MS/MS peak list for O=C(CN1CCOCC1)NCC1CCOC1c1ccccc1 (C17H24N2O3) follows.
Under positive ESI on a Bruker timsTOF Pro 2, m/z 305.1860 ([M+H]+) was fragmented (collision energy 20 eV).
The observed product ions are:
strong (>30%): 100.076 [C5H10NO+] 157.098 [C7H13N2O2+] 305.186 [C17H25N2O3+]
medium (5-30%): 143.086 [C11H11+]
weak (<5%): 145.098 [C6H13N2O2+] 161.097 [C11H13O+]
Collision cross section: 171.2
